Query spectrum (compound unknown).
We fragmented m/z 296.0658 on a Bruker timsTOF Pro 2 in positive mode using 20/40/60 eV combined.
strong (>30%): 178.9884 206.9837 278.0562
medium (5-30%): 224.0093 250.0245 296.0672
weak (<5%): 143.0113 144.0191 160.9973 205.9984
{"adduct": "[M+H]+", "precursor_ion": "C12H14ClF3NO2+", "neutral_losses": "H2O (water) to 278.0562", "formula": "C12H13ClF3NO2", "groups": "amide; alcohol; benzene ring; trifluoromethyl; aryl chloride", "smiles": "CC(CCO)NC(=O)c1cc(Cl)cc(C(F)(F)F)c1"}
